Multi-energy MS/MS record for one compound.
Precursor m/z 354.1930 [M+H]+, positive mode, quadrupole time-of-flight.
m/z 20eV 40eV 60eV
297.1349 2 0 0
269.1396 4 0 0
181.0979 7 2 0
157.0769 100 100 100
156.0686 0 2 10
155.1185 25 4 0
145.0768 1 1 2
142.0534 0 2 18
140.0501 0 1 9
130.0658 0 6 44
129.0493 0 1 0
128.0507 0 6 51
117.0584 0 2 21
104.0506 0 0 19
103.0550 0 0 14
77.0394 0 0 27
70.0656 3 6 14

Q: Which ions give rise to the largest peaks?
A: 157.0769 C10H9N2+, 156.0686 C10H8N2+, 155.1185 C8H15N2O+, 142.0534 C9H6N2+, 128.0507 C9H6N+, 104.0506 C7H6N+, 77.0394 C6H5+, 70.0656 C4H8N+
Q: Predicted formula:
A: C19H23N5O2
Q: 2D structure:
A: O=C(NC1CC1)C1CCCN1C(=O)NCc1cnn(-c2ccccc2)c1
